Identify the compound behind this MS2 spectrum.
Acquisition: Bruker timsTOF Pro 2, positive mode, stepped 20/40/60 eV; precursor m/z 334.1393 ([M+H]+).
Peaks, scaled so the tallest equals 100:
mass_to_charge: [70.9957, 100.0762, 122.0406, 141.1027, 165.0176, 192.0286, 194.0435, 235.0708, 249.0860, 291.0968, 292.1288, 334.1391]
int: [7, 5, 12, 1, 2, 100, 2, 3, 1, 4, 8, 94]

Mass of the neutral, [M+H]+ basis: 334.1393 - 1.0073 = 333.1320 Da
Q: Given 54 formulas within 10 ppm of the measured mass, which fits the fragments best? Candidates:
C17H20FN3OS +2.7 ppm, 100%
C14H18F3N3O3 +6.0 ppm, 95%
C12H15N9O3 +6.7 ppm, 87%
C10H17F2N9S +7.4 ppm, 97%
In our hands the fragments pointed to C17H20FN3OS: +2.7 ppm, RDBE 9.
Peak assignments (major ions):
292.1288 C15H19FN3S+, loss of ketene (C2H2O)
291.0968 C15H16FN2OS+, loss of C2H5N
192.0286 C10H7FNS+, loss of C7H14N2O
100.0762 C5H10NO+, loss of C12H11FN2S
Fragment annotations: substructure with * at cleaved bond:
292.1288 *N1CCCN(Cc2csc(-c3ccccc3F)n2)CC1
192.0286 *Cc1csc(-c2ccccc2F)n1
The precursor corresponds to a C17H20FN3OS species with structure CC(=O)N1CCCN(Cc2csc(-c3ccccc3F)n2)CC1.
